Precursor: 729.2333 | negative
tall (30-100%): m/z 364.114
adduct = [2M-H]-
formula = C15H14F3N7O
precursor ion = C30H27F6N14O2-
instrument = Bruker timsTOF Pro 2
collision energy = 20 eV
ccs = 253.6
